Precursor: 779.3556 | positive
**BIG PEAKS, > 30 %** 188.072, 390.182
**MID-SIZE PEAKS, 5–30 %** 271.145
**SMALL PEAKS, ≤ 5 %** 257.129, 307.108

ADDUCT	[2M+H]+
NEUTRAL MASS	389.1739
FORMULA	C23H23N3O3
FRAGMENTS	390.182 C23H24N3O3+; 271.145 C16H19N2O2+; 257.129 C15H17N2O2+; 188.072 C11H10NO2+
SMILES	O=C1CCCN1c1cccc(C(=O)N2CCCCC2c2nc3ccccc3o2)c1
INSTRUMENT	Bruker timsTOF Pro 2
COLLISION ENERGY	stepped 20/40/60 eV
CCS	274.5
